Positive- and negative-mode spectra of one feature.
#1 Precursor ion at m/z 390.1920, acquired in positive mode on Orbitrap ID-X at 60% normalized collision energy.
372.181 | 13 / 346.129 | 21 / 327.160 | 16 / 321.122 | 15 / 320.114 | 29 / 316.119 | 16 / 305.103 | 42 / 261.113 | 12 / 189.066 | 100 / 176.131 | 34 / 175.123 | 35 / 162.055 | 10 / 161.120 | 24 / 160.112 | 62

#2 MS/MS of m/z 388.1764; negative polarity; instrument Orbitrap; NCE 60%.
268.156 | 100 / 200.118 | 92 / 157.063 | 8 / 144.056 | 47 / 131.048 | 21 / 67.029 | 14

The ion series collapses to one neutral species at 389.1847 from 390.1920 as [M+H]+, 389.1837 from 388.1764 as [M-H]-.
{"formula": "C22H23N5O2", "fragments": "from the [M-H]- precursor, 268.156 C15H18N5-", "smiles": "O=C(O)c1cccc(Nc2ccnc(Nc3ccc(N4CCCCC4)cc3)n2)c1"}
